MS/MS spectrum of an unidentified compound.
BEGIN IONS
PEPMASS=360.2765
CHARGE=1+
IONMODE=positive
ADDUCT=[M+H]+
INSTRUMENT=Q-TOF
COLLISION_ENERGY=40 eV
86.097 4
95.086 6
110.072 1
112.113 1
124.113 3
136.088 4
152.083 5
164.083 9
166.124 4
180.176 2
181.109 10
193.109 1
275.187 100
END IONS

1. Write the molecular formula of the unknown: C20H33N5O
2. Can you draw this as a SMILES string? Cc1nnc2n1CC(C(=O)NCC1(N3CCCCC3)CCCCC1)CC2
